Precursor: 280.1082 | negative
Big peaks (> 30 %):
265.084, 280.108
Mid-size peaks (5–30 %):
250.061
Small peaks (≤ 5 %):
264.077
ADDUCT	[M-H]-
FORMULA	C16H15N3O2
FRAGMENTS	265.084 C15H11N3O2-; 264.077 C15H10N3O2-; 250.061 C14H8N3O2-
NEUTRAL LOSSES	CH3 (a methyl radical) to 265.084
SMILES	COc1cc2ncnc(Nc3ccccc3)c2cc1OC
NAME	6,7-dimethoxy-N-phenylquinazolin-4-amine
INSTRUMENT	Orbitrap ID-X
COLLISION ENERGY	NCE 20
